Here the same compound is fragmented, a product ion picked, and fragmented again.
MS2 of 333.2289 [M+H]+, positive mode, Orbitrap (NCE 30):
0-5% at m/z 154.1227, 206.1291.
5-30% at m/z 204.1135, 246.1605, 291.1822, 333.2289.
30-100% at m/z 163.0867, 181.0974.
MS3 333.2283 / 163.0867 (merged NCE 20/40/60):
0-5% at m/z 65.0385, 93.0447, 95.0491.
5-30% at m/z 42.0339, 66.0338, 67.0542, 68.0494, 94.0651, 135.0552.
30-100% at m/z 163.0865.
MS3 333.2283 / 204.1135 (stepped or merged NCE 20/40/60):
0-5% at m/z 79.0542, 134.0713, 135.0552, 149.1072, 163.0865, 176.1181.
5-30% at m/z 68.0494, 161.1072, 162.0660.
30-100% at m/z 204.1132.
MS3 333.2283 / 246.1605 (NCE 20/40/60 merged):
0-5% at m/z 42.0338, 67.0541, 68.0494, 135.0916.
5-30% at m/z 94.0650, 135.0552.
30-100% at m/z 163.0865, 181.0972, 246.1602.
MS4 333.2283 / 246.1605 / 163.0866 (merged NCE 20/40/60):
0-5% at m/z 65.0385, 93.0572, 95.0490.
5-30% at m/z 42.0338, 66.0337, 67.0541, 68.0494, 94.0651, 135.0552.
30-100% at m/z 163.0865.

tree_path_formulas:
C18H29N4O2+, minus C9H18N2O gives C9H11N2O+
C18H29N4O2+, minus C7H15NO gives C11H14N3O+
C18H29N4O2+, minus C4H9NO gives C14H20N3O+, minus C5H9N gives C9H11N2O+
- Composition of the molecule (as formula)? C18H28N4O2
- Give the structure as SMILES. CC1CN(C(=O)c2nn(C)c3c2CCCC3)CC1N1CCOCC1
